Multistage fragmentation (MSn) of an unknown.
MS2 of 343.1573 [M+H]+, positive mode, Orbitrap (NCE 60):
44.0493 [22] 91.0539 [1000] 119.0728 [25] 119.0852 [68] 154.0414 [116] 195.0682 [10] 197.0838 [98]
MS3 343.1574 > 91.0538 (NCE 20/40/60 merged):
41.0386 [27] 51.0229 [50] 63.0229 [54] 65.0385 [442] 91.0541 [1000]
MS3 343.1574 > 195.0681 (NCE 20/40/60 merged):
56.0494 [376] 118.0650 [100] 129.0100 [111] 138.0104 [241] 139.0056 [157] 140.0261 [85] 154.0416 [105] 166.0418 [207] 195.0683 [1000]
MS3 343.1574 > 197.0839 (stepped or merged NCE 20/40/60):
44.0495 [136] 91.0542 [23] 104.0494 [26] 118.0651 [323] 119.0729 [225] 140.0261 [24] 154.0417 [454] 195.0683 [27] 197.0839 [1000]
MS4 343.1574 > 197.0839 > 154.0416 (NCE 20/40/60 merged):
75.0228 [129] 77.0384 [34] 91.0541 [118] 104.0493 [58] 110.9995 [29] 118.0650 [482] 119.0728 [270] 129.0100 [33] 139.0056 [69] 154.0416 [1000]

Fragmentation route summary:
C20H24ClN2O+ -(C13H17ClN2O)-> C7H7+
C20H24ClN2O+ -(C10H12O)-> C10H12ClN2+
C20H24ClN2O+ -(C10H10O)-> C10H14ClN2+ -(C2H5N)-> C8H9ClN+
From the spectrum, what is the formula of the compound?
C20H23ClN2O
SMILES:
CCC(C(=O)N1CCN(c2cccc(Cl)c2)CC1)c1ccccc1
Which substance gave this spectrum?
1-[4-(3-chlorophenyl)piperazin-1-yl]-2-phenylbutan-1-one
